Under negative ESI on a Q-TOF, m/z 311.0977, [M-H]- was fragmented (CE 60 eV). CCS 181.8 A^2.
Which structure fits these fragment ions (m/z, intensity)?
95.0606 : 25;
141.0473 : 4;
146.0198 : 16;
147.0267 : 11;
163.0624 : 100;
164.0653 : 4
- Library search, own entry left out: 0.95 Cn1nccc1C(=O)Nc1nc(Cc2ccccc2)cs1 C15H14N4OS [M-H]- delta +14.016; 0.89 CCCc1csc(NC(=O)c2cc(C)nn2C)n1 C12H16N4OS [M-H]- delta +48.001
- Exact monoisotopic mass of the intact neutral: 312.1045
- Formula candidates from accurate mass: C16H16N4OS (+1.6 ppm), C7H16F4N4O5 (-2.3 ppm), C14H23Cl2FO2 (-3.0 ppm), C13H14F6N2 (-3.7 ppm), C16H13FN4O2 (+8.7 ppm); 48 CHNOPSFCl formulas within 10 ppm
- What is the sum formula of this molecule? C16H16N4OS
- Assign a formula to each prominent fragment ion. 95.0606 C5H7N2-
- RDBE: 11
- Anyone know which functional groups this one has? amide; benzene ring; pyrazole; thiazole
- Name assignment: N-(4-benzyl-1,3-thiazol-2-yl)-1,3-dimethyl-1H-pyrazole-5-carboxamide
- Annotation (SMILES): Cc1cc(C(=O)Nc2nc(Cc3ccccc3)cs2)n(C)n1
